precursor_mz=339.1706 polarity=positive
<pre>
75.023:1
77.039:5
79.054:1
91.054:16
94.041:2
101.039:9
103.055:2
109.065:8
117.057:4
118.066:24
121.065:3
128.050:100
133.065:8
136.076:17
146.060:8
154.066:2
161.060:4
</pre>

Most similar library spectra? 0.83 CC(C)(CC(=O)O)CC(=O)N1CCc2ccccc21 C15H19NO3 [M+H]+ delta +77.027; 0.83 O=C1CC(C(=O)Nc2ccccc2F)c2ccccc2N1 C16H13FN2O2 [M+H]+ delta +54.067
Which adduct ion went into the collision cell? [M+H]+
From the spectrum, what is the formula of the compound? C20H22N2O3
Major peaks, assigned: 136.076 C8H10NO+, 128.050 C9H6N+, 118.066 C8H8N+, 101.039 C8H5+, 91.054 C7H7+
Q: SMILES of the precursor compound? COc1ccc(C(CC(=O)N2CCc3ccccc32)NC(C)=O)cc1
Chemical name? N-[3-(2,3-dihydro-1H-indol-1-yl)-1-(4-methoxyphenyl)-3-oxopropyl]acetamide
MS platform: Bruker timsTOF Pro 2
Collision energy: 60 eV
Collision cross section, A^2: 185.6
